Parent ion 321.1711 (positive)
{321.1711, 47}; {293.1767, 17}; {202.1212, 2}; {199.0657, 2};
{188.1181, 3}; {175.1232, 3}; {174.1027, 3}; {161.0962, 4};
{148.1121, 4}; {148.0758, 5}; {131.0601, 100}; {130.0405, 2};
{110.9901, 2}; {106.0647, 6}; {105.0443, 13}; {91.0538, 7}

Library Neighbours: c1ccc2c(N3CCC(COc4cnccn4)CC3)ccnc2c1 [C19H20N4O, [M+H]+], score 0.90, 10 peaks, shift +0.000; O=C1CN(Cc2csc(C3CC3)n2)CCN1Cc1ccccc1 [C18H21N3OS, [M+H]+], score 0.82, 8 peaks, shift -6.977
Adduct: [M+H]+
Formula: C19H20N4O
Fragments: 293.1767 C18H21N4+; 131.0601 C8H7N2+; 106.0647 C7H8N+; 105.0443 C6H5N2+; 91.0538 C7H7+
Smiles: O=C1CN(Cc2cn3ccccc3n2)CCN1Cc1ccccc1
Instrument: Orbitrap ID-X
Collision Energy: merged NCE 20/30/60
